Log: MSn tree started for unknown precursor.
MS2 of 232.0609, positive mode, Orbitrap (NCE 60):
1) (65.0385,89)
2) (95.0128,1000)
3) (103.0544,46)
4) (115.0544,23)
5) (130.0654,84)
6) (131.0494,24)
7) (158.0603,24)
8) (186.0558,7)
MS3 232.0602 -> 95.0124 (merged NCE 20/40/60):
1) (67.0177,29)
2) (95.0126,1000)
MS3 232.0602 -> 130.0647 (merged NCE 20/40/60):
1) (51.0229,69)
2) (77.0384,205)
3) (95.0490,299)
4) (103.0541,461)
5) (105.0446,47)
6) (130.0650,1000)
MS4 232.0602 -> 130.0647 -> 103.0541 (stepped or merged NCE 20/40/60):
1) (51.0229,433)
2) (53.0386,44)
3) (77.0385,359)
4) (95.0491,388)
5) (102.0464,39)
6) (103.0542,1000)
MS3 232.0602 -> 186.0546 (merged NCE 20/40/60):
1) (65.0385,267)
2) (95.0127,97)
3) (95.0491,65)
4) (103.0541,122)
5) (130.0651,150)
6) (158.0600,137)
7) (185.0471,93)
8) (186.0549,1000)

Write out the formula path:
C12H10NO4+ -(C7H7NO2)-> C5H3O2+
C12H10NO4+ -(CH2O2)-> C11H8NO2+
ADDUCT	[M+H]+
FORMULA	C12H9NO4
SMILES	c1(C(=O)Nc2cccc(C(=O)O)c2)ccco1
NAME	3-(furan-2-amido)benzoic acid
